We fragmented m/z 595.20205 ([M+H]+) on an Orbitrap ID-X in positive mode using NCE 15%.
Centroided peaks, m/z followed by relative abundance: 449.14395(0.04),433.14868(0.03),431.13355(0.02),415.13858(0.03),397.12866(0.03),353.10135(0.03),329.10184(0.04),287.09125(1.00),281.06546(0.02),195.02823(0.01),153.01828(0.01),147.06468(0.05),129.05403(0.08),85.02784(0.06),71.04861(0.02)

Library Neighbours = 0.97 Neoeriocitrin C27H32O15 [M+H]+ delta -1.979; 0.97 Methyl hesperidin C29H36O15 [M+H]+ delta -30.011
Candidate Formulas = C28H34O14 (-0.1 ppm), C16H33F6N8O5PS (+1.9 ppm), C18H41Cl2N10O2PS2 (-3.8 ppm); 390 CHNOPSFCl formulas within 5 ppm
Formula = C28H34O14
Class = Flavonoids
Np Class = Shikimates and Phenylpropanoids > Flavonoids > Flavanones
Smiles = COc1ccc(C2CC(=O)c3c(O)cc(OC4OC(CO)C(O)C(O)C4OC4OC(C)C(O)C(O)C4O)cc3O2)cc1
Name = Poncirin
